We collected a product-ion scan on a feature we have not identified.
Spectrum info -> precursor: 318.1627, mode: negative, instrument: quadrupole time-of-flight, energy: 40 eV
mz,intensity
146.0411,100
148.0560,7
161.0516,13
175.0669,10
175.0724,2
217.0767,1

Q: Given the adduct [M-H]-, what is the neutral mass? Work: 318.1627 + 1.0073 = 319.1700 Da.
My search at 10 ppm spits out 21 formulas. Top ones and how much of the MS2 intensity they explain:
C8H24F2N7O2P +0.8 ppm, 98%
C17H22FN3O2 +1.2 ppm, 98%
C12H25N5O3S +6.8 ppm, 100%
C13H18FN9 +9.6 ppm, 100%
Fragment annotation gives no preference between C17H22FN3O2 and C13H18FN9; C17H22FN3O2 is the formula (+1.2 ppm, RDBE 8).
The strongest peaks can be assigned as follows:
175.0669 C10H8FN2-, loss of C7H13NO2
161.0516 C9H6FN2-, loss of C8H15NO2
148.0560 C9H7FN-, loss of C8H14N2O2
146.0411 C9H5FN-, loss of C8H16N2O2
Likely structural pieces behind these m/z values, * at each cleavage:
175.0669 *CNc1ccnc2c(F)cccc12
161.0516 *Nc1ccnc2c(F)cccc12
148.0560 *c1ccnc2c(F)cccc12
146.0411 *c1ccnc2c(F)cccc12
Match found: C17H22FN3O2 / CC(O)(CNc1ccnc2c(F)cccc12)CN1CCOCC1
